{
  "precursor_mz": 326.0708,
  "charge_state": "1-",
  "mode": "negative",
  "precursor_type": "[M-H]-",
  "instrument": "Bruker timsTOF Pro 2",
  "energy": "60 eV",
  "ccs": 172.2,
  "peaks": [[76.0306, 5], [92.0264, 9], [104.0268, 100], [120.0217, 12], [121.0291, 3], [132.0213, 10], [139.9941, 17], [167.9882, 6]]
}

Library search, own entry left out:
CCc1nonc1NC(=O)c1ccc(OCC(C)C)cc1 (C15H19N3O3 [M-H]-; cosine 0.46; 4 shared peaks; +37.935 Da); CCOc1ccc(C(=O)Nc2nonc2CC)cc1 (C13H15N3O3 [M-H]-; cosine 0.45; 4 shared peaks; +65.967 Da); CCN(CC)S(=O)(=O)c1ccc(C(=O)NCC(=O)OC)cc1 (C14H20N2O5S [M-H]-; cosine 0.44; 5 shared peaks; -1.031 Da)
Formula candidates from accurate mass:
C12H17ClF3N3S (-0.9 ppm), C14H17NO6S (+1.3 ppm), C8H15F5N3O3P (+2.9 ppm), C15H19ClNO3P (-3.2 ppm), C15H18FNO2S2 (+5.4 ppm); 72 CHNOPSFCl formulas within 10 ppm
Which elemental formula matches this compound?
C14H17NO6S
What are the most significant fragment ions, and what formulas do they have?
167.9882 C7H4O3S-, 139.9941 C6H4O2S-, 132.0213 C8H4O2-, 120.0217 C7H4O2-, 104.0268 C7H4O-, 92.0264 C6H4O-, 76.0306 C6H4-
Annotated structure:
COCC1CN(S(=O)(=O)c2ccc3c(c2)C(=O)OC3)CCO1
Give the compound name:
6-{[2-(methoxymethyl)morpholin-4-yl]sulfonyl}-1,3-dihydro-2-benzofuran-1-one
